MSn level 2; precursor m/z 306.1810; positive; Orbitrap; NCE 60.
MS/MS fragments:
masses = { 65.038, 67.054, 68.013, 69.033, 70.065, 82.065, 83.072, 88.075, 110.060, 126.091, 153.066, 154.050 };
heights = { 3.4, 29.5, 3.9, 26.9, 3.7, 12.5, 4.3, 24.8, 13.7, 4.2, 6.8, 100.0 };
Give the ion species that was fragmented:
[M+H]+
Possible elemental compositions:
C14H25F2N3S (0.0 ppm), C16H23N3O3 (-0.7 ppm), C9H20FN9O2 (+4.3 ppm); 8 CHNOPSFCl formulas within 5 ppm
Composition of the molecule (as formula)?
C16H23N3O3
Exercise: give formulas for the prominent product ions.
88.075 C4H10NO+, 69.033 C4H5O+, 67.054 C5H7+
What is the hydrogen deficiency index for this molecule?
7
Substructures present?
amide; tertiary amine; morpholine
Give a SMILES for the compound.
O=C(NCC1(N2CCOCC2)CCC1)c1cc(C2CC2)on1
